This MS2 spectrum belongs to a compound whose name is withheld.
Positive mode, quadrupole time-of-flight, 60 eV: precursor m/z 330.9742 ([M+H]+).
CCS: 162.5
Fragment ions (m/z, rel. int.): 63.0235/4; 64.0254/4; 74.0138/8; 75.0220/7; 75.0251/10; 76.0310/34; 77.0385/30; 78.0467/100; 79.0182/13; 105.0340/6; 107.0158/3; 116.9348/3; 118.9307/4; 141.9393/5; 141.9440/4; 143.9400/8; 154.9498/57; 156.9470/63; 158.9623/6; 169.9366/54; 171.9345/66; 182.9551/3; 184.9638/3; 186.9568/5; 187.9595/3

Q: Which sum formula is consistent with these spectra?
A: C11H11BrN2O3S
Q: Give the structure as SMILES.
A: COc1cc(S(=O)(=O)n2ccnc2C)ccc1Br
